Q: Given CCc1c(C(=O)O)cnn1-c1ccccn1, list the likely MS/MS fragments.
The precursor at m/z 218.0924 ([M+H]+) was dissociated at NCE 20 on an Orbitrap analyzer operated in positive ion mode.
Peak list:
Strong [above 30% of base peak] | 218.092 [C11H12N3O2+]
Medium [5-30%] | 174.103 [C10H12N3+]
